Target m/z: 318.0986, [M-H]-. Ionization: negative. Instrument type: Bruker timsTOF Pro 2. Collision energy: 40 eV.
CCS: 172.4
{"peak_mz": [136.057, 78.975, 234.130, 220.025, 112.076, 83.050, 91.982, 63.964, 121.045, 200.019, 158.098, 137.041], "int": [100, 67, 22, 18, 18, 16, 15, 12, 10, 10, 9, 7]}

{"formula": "C14H19F2NO3S", "smiles": "O=S(=O)(Cc1ccc(C(F)F)cc1)NCC1CCCC1O"}
